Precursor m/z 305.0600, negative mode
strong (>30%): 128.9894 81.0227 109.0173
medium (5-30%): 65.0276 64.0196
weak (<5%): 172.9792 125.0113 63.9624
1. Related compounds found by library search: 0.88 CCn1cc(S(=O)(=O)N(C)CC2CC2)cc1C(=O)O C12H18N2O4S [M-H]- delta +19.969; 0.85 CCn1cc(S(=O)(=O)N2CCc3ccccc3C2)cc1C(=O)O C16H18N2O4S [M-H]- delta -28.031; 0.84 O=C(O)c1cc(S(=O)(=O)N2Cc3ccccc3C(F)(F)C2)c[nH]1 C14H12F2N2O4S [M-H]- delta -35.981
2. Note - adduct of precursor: [M-H]-
3. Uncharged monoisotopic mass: 306.0674
4. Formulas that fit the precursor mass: C14H14N2O4S (-0.5 ppm), C22H10O2 (-2.6 ppm), C20H9F3 (+5.4 ppm), C9H12ClFN6O3 (+9.6 ppm); 70 CHNOPSFCl formulas within 10 ppm
5. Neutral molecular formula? C14H14N2O4S
6. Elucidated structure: Cc1cccc2c1CCN2S(=O)(=O)c1c[nH]c(C(=O)O)c1
7. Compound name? 4-[(4-methyl-2,3-dihydro-1H-indol-1-yl)sulfonyl]-1H-pyrrole-2-carboxylic acid
8. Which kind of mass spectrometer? Bruker timsTOF Pro 2
9. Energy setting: 40 eV
10. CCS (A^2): 164.2
